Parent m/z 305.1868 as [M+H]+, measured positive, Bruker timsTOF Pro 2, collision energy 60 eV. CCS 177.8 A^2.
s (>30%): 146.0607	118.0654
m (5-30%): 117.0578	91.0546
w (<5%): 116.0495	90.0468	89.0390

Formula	C17H24N2O3
Smiles	CCC(=O)N1CCc2cc(C(=O)NC(CC)COC)ccc21
